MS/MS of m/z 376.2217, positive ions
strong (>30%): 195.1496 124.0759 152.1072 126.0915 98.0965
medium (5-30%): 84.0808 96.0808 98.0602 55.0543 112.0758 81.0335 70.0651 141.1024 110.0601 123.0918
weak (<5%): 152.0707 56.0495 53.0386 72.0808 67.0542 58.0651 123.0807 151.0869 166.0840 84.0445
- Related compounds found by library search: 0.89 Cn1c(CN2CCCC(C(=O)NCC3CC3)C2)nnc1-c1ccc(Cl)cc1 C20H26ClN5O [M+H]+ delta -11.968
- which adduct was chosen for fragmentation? [M+H]+
- Assigned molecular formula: C18H28F3N3O2
- Any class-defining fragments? 84.0808 = tetrahydropyridinium (piperidine type)
- Report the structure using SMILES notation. O=C(NCC1CC1)C1CCCN(CC(=O)N2CCCC(C(F)(F)F)C2)C1
- Which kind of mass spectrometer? Orbitrap ID-X
- Which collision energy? NCE 60
